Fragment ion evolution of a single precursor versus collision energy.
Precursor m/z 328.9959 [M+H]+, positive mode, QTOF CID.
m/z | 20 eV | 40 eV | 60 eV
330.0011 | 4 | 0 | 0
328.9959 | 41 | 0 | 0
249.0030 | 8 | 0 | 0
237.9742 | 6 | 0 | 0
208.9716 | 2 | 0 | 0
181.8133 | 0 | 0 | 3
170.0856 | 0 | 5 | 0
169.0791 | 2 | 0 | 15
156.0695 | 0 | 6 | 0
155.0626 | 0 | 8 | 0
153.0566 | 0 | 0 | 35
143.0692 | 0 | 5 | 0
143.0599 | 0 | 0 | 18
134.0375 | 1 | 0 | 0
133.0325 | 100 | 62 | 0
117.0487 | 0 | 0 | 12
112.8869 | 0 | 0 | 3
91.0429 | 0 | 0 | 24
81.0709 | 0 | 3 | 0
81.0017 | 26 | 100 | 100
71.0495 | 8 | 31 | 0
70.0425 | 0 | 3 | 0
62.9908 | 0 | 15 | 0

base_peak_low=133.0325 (C5H9O2S+); base_peak_high=81.0017 (CH5O2S+)
{"formula": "C12H13BrN2O2S", "smiles": "CS(=O)(=O)C1(CNc2ccc(Br)cc2C#N)CC1", "name": "5-bromo-2-{[(1-methanesulfonylcyclopropyl)methyl]amino}benzonitrile"}
